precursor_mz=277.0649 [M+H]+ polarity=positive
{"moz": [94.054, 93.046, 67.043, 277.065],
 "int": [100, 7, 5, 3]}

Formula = C13H12N2O3S
Groups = sulfonamide; benzene ring; pyridine
Smiles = c12cc(S(=O)(=O)Nc3cccnc3)ccc1COC2
Instrument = Bruker timsTOF Pro 2
Collision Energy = 40 eV
Ccs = 167.3
